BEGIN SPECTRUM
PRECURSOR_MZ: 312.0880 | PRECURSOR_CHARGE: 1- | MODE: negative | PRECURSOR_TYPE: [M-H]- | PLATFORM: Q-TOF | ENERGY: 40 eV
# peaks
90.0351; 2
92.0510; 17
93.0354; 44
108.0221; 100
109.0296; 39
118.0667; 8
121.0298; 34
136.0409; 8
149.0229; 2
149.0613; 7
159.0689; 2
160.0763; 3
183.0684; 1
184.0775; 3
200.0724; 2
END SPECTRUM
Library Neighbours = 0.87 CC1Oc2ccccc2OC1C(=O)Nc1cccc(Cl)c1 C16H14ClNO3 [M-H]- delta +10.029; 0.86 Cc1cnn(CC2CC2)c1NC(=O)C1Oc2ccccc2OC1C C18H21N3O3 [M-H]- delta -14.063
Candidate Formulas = C13H11F4N5 (+0.7 ppm), C17H15NO5 (+0.8 ppm), C9H16F5NO5 (+1.3 ppm), C18H11N5O (-3.5 ppm); 51 CHNOPSFCl formulas within 10 ppm
Formula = C17H15NO5
Smiles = CC1Oc2ccccc2OC1C(=O)Nc1cccc(C(=O)O)c1
